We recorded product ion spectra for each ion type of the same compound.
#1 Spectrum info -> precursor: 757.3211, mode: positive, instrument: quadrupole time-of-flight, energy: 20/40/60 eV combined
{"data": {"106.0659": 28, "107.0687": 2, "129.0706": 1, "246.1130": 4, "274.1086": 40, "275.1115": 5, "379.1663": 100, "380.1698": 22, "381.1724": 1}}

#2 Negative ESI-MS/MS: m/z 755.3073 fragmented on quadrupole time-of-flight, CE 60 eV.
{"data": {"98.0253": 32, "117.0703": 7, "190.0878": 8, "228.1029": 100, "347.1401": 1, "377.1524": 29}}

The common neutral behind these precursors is 378.1569 from 757.3211 as [2M+H]+, 378.1573 from 755.3073 as [2M-H]-.
Question: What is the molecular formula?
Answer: C22H22N2O4
Question: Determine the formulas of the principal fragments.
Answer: from the [2M+H]+ precursor, 379.1663 C22H23N2O4+; 274.1086 C15H16NO4+; 246.1130 C14H16NO3+; 106.0659 C7H8N+
Question: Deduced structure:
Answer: O=C(O)C1CN(C(=O)C2CC(=O)N(c3ccccc3)C2)CC1c1ccccc1
